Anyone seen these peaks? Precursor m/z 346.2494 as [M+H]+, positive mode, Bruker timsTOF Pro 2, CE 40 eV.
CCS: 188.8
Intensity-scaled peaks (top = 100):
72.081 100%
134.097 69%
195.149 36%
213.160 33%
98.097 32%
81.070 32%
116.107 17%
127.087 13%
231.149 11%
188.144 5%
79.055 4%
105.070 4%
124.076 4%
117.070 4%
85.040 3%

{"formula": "C20H31N3O2", "smiles": "C1Cc2ccccc2CN1C(C)(C)CNC(=O)NCC1CCC(O)C1"}
